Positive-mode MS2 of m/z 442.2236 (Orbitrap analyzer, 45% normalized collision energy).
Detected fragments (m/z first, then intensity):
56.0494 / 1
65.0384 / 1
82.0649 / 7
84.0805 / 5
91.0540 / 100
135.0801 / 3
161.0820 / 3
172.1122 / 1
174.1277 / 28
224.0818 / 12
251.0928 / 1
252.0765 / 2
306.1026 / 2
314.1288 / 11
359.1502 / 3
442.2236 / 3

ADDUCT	[M+H]+
FRAGMENTS	224.0818 C13H10N3O+; 174.1277 C12H16N+; 91.0540 C7H7+; 84.0805 C5H10N+; 82.0649 C5H8N+
DIAGNOSTIC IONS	91.0540 = benzyl/tropylium, 84.0805 = tetrahydropyridinium (piperidine type)
FORMULA	C26H27N5O2
RDBE	16
SMILES	C1(NC(=O)Cn2c(=O)n(-c3ccccc3)c3ncccc32)CCN(Cc2ccccc2)CC1
NAME	N-(1-BENZYLPIPERIDIN-4-YL)-2-{2-OXO-3-PHENYL-1H,2H,3H-IMIDAZO[4,5-B]PYRIDIN-1-YL}ACETAMIDE
